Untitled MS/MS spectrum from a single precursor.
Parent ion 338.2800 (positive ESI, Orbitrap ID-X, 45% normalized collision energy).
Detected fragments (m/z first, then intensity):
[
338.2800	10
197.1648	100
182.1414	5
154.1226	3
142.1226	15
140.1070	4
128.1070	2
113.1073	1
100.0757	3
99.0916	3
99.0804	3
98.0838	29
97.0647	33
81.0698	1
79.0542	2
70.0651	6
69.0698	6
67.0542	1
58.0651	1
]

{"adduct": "[M+H]+", "formula": "C19H35N3O2", "smiles": "CC1CCCC(NC(=O)CN2CCN(CCC3CCOC3)CC2)C1"}
